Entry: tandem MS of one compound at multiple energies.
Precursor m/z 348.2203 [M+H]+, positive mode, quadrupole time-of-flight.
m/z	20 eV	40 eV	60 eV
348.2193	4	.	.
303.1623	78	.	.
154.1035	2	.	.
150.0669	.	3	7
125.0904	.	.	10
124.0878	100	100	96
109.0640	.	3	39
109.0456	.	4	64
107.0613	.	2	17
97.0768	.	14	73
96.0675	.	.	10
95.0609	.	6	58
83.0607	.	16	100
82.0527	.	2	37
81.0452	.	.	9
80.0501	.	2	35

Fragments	303.1623 C16H20FN4O+; 109.0456 C7H6F+; 97.0768 C5H9N2+; 95.0609 C5H7N2+; 83.0607 C4H7N2+; 82.0527 C4H6N2+
Formula	C18H26FN5O
Smiles	CN(C)C(CNC(=O)NCCCc1cccc(F)c1)c1cnn(C)c1
